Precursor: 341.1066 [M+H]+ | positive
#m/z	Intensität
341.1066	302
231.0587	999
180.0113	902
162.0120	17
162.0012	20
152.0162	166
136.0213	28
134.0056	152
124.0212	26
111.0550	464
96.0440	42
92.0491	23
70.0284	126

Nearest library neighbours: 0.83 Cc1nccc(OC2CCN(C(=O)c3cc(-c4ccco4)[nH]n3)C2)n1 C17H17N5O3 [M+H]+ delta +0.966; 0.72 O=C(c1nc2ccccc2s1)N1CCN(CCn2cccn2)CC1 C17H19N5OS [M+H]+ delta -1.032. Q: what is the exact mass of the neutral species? 340.0994. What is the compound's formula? C17H16N4O2S. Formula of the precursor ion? C17H17N4O2S+. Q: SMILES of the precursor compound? Cc1nccc(OC2CCN(C(=O)c3nc4ccccc4s3)C2)n1. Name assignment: 2-{3-[(2-methylpyrimidin-4-yl)oxy]pyrrolidine-1-carbonyl}-1,3-benzothiazole. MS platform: Orbitrap ID-X. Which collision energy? stepped or merged NCE 15/20/30/60.
